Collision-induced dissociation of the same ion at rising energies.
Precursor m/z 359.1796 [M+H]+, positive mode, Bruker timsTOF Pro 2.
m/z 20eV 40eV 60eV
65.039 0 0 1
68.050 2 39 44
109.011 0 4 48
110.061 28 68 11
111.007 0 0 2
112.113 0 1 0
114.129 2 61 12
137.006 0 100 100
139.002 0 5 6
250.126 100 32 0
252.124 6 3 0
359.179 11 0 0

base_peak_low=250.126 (C14H20NOS+); base_peak_high=137.006 (C7H5OS+)
Determine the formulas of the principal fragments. 250.126 C14H20NOS+; 137.006 C7H5OS+; 114.129 C7H16N+; 110.061 C6H8NO+; 109.011 C6H5S+; 68.050 C4H6N+. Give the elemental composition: C20H26N2O2S. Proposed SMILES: Cc1noc(C)c1CSc1ccccc1C(=O)N1CCCCCCC1.
